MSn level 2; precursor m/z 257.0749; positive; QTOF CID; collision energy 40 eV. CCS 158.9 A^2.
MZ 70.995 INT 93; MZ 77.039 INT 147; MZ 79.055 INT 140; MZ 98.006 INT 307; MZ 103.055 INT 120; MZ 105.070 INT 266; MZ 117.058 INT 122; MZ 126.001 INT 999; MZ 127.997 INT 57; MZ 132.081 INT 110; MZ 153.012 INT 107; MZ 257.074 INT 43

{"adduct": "[M+H]+", "formula": "C14H12N2OS", "precursor_ion": "C14H13N2OS+", "name": "4-(2,5-dimethylphenoxy)thieno[3,2-d]pyrimidine", "smiles": "Cc1ccc(C)c(Oc2ncnc3ccsc23)c1"}
